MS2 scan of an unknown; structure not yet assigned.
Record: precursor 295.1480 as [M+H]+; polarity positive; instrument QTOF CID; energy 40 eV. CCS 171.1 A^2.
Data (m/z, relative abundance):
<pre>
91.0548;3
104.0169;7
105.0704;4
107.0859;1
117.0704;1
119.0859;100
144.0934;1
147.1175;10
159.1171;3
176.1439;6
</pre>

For [M+H]+ the neutral molecule weighs 295.1480 - 1.0073 = 294.1407.
Formula: C15H22N2O2S, +1.8 ppm, RDBE 6 (one of 25 candidates at 10 ppm).
Proposed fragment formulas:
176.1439 C12H18N+, loss of C3H5NO2S
147.1175 C11H15+, loss of C4H8N2O2S
119.0859 C9H11+, loss of C6H12N2O2S
105.0704 C8H9+, loss of C7H14N2O2S
104.0169 C3H6NOS+, loss of C12H17NO
91.0548 C7H7+, loss of C8H16N2O2S; benzyl/tropylium
Structural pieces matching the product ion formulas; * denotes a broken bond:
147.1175 *C(C)Cc1cc(C)cc(C)c1
119.0859 *Cc1cc(C)cc(C)c1
105.0704 *c1cc(C)cc(C)c1
104.0169 *CSCC(N)=O
This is 2-[(carbamoylmethyl)sulfanyl]-N-[1-(3,5-dimethylphenyl)propan-2-yl]acetamide (C15H22N2O2S): Cc1cc(C)cc(CC(C)NC(=O)CSCC(N)=O)c1
